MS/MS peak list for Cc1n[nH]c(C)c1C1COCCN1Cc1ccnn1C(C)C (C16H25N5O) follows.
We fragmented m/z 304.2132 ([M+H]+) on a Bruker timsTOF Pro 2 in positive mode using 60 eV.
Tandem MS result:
109.0768 100
81.0450 36
68.0498 12
123.0927 8
139.0878 5
69.0450 5
150.1030 5
95.0609 4
121.0772 3
97.0766 3
82.0660 2
CCS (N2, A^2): 170.3
